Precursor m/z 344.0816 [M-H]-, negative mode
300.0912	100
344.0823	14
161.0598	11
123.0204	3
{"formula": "C17H16ClN3O3", "smiles": "CC(c1ccccc1Cl)N(C(=O)c1cnc(C(=O)O)cn1)C1CC1", "name": "5-{[1-(2-chlorophenyl)ethyl](cyclopropyl)carbamoyl}pyrazine-2-carboxylic acid", "instrument": "Bruker timsTOF Pro 2", "collision_energy": "20 eV", "ccs": "188.4"}
